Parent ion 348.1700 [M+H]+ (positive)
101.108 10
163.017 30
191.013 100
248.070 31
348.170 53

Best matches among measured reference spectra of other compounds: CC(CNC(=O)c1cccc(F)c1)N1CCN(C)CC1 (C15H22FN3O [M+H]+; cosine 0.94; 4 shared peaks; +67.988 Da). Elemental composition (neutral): C16H21F4N3O. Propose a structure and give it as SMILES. C(F)(F)(F)c1cc(C(=O)NCC(C)N2CCN(C)CC2)ccc1F. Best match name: 4-fluoro-N-[2-(4-methylpiperazin-1-yl)propyl]-3-(trifluoromethyl)benzamide. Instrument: Bruker timsTOF Pro 2. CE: 20/40/60 eV combined. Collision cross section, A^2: 179.0.
